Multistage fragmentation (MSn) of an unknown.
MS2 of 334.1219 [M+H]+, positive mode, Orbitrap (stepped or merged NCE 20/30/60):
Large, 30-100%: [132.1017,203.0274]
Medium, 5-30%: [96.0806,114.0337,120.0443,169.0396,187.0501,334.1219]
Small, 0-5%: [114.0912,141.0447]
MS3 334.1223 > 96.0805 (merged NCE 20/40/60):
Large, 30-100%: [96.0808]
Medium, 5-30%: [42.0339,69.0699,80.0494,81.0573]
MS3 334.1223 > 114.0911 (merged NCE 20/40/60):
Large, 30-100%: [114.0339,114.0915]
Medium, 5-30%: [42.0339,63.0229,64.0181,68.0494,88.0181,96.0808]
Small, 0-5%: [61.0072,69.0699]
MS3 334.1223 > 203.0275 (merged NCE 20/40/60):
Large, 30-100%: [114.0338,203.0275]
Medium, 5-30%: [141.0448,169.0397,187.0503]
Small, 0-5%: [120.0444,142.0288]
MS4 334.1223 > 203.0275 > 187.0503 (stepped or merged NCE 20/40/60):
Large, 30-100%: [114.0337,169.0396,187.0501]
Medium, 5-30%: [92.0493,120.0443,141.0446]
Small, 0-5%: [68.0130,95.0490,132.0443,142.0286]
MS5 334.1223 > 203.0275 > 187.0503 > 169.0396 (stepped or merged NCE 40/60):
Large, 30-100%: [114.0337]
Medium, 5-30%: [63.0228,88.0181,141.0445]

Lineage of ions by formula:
C16H20N3O3S+ -(C10H10N2O3S)-> C6H10N+
C16H20N3O3S+ -(C10H8N2O2S)-> C6H12NO+
C16H20N3O3S+ -(C6H13NO2)-> C10H7N2OS+
formula: C16H19N3O3S
smiles: C1(CO)CN(C(=O)c2ncsc2Nc2ccccc2)CC1CO
name: rac-[(3R,4R)-4-(hydroxymethyl)-1-[5-(phenylamino)-1,3-thiazole-4-carbonyl]pyrrolidin-3-yl]methanol
